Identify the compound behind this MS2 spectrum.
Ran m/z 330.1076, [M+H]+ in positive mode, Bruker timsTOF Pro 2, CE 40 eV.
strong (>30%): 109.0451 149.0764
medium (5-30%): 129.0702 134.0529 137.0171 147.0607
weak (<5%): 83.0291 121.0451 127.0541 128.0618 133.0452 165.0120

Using [M+H]+, the arithmetic 330.1076 - 1.0073 gives 329.1003 Da for M.
Formula: C17H16FN3OS, +1.6 ppm, RDBE 11 (one of 59 candidates at 10 ppm).
Annotated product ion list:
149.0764 C10H10F+, loss of C7H7N3OS
147.0607 C10H8F+, loss of C7H9N3OS
134.0529 C9H7F+, loss of C8H10N3OS
129.0702 C10H9+, loss of C7H8FN3OS
109.0451 C7H6F+, loss of C10H11N3OS; fluorobenzyl
Result: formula C17H16FN3OS, SMILES O=C(Cc1cn2ccsc2n1)NC(c1ccc(F)cc1)C1CC1
